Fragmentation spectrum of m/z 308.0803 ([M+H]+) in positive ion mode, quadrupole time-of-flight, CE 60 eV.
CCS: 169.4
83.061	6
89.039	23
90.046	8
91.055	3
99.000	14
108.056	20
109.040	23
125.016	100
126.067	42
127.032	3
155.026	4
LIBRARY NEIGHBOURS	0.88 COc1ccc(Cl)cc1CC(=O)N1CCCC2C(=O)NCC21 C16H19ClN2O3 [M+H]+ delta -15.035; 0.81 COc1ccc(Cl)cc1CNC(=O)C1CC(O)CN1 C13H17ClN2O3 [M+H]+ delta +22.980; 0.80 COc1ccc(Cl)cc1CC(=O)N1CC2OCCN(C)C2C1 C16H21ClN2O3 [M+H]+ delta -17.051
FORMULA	C14H14ClN3O3
FRAGMENTS	126.067 C5H8N3O+; 125.016 C7H6Cl+; 109.040 C5H5N2O+
SMILES	COc1cccc(Cl)c1CC(=O)Nc1cc(C)[nH]c(=O)n1
